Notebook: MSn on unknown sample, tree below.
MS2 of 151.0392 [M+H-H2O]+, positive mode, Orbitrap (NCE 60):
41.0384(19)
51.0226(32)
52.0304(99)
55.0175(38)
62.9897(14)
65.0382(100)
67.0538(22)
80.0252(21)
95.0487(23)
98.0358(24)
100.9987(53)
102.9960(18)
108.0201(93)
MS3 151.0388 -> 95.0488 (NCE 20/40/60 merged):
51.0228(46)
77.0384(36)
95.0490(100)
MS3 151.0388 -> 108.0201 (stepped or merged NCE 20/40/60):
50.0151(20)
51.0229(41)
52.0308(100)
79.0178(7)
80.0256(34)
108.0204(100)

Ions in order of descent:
C8H7O3+ -(C2O2)-> C6H7O+
C8H7O3+ -(C2H3O)-> C6H4O2+
formula	C8H8O4
smiles	COc1cc(C=O)cc(O)c1O
name	3,4-Dihydroxy-5-methoxybenzaldehyde
reported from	Pluchea indica
